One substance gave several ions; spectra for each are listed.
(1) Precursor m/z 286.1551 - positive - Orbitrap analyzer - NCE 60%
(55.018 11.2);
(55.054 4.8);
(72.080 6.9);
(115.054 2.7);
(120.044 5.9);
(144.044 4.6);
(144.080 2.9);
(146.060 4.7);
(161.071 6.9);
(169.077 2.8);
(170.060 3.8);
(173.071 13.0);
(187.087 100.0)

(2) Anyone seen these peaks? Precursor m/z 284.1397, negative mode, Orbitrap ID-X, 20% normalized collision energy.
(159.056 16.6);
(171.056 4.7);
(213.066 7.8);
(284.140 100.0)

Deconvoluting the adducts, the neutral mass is 285.1478 from 286.1551 as [M+H]+; 285.1470 from 284.1397 as [M-H]-.
Question: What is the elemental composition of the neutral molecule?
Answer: C16H19N3O2
Question: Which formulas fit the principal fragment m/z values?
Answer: from the [M-H]- precursor, 213.066 C12H9N2O2-, 171.056 C10H7N2O-, 159.056 C9H7N2O-
Question: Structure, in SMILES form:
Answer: C(CC(=O)NC1CC1C)Cc1nc2ccccc2c(=O)[nH]1
